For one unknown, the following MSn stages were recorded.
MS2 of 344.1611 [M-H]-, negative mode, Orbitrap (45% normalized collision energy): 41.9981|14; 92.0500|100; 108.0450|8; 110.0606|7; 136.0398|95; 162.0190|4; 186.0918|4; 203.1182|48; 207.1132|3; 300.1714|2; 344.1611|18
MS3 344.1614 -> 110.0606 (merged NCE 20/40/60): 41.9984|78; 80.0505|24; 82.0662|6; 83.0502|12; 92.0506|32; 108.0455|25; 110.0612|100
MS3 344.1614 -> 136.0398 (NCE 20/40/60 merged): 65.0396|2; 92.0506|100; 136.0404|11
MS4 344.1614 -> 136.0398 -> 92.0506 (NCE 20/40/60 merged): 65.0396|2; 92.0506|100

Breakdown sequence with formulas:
C18H22N3O4- -(C12H14N2O3)-> C6H8NO-
C18H22N3O4- -(C11H16N2O2)-> C7H6NO2- -(CO2)-> C6H6N-
formula: C18H23N3O4
smiles: O=C(O)c1ccc(NC(=O)C2CCN(C(=O)N3CCCC3)CC2)cc1
